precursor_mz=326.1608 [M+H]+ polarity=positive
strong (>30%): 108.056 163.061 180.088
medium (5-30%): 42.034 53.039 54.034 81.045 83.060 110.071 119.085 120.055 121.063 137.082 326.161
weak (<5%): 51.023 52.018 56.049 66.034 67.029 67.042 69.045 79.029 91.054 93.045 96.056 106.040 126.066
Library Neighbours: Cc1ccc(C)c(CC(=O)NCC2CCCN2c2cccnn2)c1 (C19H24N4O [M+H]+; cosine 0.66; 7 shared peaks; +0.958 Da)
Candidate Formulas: C13H24FNO7 (-0.5 ppm), C17H19N5O2 (-1.1 ppm), C9H21ClFN9O (-2.0 ppm), C14H25F2NO3S (+3.7 ppm), C14H20FN5O3 (-4.6 ppm); 15 CHNOPSFCl formulas within 5 ppm
Formula: C17H19N5O2
Precursor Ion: C17H20N5O2+
Diagnostic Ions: 91.054 = benzyl/tropylium
Smiles: Cc1cc(-c2nnc(NC(=O)Cc3ccc(C)c(C)c3)o2)n(C)n1
Instrument: Orbitrap ID-X, MSn scans merged into one pseudo-MS2
Collision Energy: NCE 15/20/40/60 merged
